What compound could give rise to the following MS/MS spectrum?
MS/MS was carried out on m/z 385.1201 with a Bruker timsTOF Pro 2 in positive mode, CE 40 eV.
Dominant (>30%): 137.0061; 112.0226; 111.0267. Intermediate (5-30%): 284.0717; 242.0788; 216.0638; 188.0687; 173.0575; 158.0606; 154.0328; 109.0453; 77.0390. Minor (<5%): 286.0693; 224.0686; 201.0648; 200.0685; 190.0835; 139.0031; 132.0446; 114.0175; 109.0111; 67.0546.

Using [M+H]+, the arithmetic 385.1201 - 1.0073 gives 384.1128 Da for M.
Mass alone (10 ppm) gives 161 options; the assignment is C18H19F3N2O2S, error +2.3 ppm, RDBE 9.
Diagnostic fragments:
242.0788 C12H11F3NO+, loss of C6H9NOS
216.0638 C10H9F3NO+, loss of C8H11NOS
188.0687 C9H9F3N+, loss of C9H11NO2S
173.0575 C9H8F3+, loss of C9H12N2O2S
111.0267 C6H7S+, loss of C12H13F3N2O2
Cleaved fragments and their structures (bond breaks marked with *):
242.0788 *C(*)CC(=O)Nc1cccc(CCC(F)(F)F)c1
216.0638 *C(=O)Nc1cccc(CCC(F)(F)F)c1
188.0687 *Nc1cccc(CCC(F)(F)F)c1
173.0575 *c1cccc(CCC(F)(F)F)c1
Structure: CC(=O)NC(CC(=O)Nc1cccc(CCC(F)(F)F)c1)c1cccs1 (C18H19F3N2O2S).
